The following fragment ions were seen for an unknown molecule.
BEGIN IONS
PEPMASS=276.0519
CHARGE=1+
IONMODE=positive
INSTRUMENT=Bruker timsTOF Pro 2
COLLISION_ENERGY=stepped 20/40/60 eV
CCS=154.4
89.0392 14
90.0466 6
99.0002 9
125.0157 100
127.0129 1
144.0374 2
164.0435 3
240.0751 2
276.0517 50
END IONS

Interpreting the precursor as [M+H]+ gives M = 276.0519 - 1.0073, i.e. 275.0446 Da.
Tolerance 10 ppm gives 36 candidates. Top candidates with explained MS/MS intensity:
C9H8F3N5S -2.3 ppm, 99%
C11H6FN5O3 -3.1 ppm, 99%
C11H9ClF3N3 +3.3 ppm, 100%
Coverage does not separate C11H9ClF3N3 from C9H8F3N5S; the formula is C11H9ClF3N3 (+3.3 ppm, RDBE 7).
Which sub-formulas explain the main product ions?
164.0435 C5H5F3N3+, loss of C6H5Cl
125.0157 C7H6Cl+, loss of C4H4F3N3; chlorobenzyl
89.0392 C7H5+, loss of C4H5ClF3N3
Here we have N-[(2-chlorophenyl)methyl]-4-(trifluoromethyl)-1H-imidazol-2-amine, C11H9ClF3N3, whose SMILES is FC(F)(F)c1c[nH]c(NCc2ccccc2Cl)n1.
